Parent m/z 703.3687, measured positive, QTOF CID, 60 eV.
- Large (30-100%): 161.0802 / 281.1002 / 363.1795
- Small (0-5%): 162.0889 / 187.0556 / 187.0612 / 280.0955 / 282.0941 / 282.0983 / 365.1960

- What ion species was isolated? [2M+Na]+
- Mass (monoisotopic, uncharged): 340.1899
- Elemental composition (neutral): C19H24N4O2
- For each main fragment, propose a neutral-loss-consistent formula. 363.1795 C19H24N4NaO2+, 281.1002 C13H14N4NaO2+, 161.0802 C6H10N4Na+
- Double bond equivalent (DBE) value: 10
- SMILES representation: O=C(NCc1nncn1C1CC1)c1ccccc1OC1CCCCC1
